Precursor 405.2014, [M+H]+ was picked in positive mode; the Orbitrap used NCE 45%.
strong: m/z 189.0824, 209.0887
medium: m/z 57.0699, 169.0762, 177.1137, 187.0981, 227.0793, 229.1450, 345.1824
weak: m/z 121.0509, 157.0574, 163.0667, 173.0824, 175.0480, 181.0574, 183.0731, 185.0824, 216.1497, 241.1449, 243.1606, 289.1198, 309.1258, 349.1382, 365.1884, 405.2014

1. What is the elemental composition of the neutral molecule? C20H23F3N6
2. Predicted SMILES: CC(C)(C)c1ccc2nnc(C3CCN(c4ncccc4C(F)(F)F)CC3)n2n1
